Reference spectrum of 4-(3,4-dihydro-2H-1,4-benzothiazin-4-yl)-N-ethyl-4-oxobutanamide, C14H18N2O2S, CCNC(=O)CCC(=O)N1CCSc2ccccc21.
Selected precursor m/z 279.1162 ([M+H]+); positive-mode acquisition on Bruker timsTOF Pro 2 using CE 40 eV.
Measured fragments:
m/z: 82.0296 | I: 0.09 [C4H4NO+]
m/z: 100.0396 | I: 0.40 [C4H6NO2+]
m/z: 100.0768 | I: 0.24 [C5H10NO+]
m/z: 109.0124 | I: 0.05 [C6H5S+]
m/z: 117.0591 | I: 0.09 [C5H11NS+]
m/z: 128.0714 | I: 1.00 [C6H10NO2+]
m/z: 150.0010 | I: 0.05 [C7H4NOS+]
m/z: 152.0534 | I: 0.19 [C8H10NS+]
m/z: 152.0601 | I: 0.07
m/z: 160.0731 | I: 0.05
m/z: 178.0306 | I: 0.08 [C9H8NOS+]
m/z: 178.0702 | I: 0.04 [C10H12NS+]
m/z: 188.0498 | I: 0.05
m/z: 206.0623 | I: 0.14 [C11H12NOS+]
m/z: 234.0587 | I: 0.06 [C12H12NO2S+]
m/z: 235.0640 | I: 0.07
